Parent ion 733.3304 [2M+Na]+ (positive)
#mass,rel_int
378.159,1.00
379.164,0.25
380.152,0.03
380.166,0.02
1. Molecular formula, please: C20H22FN3O2
2. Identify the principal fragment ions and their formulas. 378.159 C20H22FN3NaO2+
3. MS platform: Bruker timsTOF Pro 2
4. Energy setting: 40 eV
5. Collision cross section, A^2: 261.3
